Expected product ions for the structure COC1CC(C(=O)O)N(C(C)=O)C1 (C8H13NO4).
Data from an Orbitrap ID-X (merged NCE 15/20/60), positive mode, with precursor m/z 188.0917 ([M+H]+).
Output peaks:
41.038;24
43.018;73
68.049;1000
95.049;27
100.076;838
105.033;51
114.055;21
142.086;479
146.081;544
170.081;43
188.092;130
